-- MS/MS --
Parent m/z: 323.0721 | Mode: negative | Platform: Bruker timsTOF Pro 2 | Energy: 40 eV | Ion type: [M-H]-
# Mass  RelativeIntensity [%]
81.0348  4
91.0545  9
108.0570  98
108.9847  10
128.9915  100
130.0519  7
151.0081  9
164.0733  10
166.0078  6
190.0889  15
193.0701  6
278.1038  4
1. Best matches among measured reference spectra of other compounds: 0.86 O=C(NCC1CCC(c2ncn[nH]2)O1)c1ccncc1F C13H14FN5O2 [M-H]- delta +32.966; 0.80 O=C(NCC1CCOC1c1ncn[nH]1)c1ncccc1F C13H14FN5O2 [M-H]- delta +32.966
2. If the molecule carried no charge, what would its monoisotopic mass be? 324.0789
3. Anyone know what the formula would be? C14H14ClFN4O2
4. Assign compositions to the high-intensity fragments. 190.0889 C11H12NO2-, 128.9915 C6H3ClF-, 108.0570 C5H6N3-
5. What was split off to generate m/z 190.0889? C3HClFN3
6. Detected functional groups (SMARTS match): amide, benzene ring, aryl fluoride, aryl chloride
7. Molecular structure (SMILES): O=C(NCC1CCC(c2ncn[nH]2)O1)c1ccc(Cl)cc1F
